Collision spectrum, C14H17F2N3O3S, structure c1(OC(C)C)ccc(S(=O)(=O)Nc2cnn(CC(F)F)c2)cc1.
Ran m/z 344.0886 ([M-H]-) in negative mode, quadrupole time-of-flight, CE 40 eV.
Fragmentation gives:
HIGH (30-100%) | 184.058
MID (5-30%) | 92.027,108.022,118.030,155.988,199.043 [C9H11O3S-]
LOW (0-5%) | 120.046,135.082 [C9H11O-],172.052
Collision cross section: 181.8
